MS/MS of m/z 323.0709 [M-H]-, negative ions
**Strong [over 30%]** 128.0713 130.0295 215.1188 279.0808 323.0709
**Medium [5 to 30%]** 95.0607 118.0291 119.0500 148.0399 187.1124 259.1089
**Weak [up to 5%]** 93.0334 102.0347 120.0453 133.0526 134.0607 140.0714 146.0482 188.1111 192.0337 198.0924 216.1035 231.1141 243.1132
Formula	C14H16N2O5S
Fragments	279.0808 C13H15N2O3S-; 134.0607 C8H8NO-; 130.0295 C8H4NO-; 128.0713 C6H10NO2-; 118.0291 C7H4NO-
Neutral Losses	CO2 (carbon dioxide) to 279.0808
Smiles	CC1CN(S(=O)(=O)Cc2noc3ccccc23)CC1C(=O)O
Instrument	Bruker timsTOF Pro 2
Collision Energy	20 eV
Ccs	169.3
